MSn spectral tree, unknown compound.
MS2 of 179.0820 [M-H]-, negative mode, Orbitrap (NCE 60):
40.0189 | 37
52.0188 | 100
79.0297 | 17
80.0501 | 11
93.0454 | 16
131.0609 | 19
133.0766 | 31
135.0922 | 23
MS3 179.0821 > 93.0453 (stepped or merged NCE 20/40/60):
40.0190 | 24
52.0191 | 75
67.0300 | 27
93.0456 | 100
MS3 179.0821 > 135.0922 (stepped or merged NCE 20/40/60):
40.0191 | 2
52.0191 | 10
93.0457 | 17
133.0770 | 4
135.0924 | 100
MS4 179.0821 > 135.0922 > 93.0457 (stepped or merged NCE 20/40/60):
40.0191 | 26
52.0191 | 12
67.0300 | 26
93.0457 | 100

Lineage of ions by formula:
C9H11N2O2- -(C4H6O2)-> C5H5N2-
C9H11N2O2- -(CO2)-> C8H11N2- -(C3H6)-> C5H5N2-
Formula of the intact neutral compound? C9H12N2O2
Inferred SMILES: CC1CCc2[nH]nc(C(=O)O)c2C1
Give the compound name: 5-Methyl-4,5,6,7-tetrahydro-2H-indazole-3-carboxylic acid
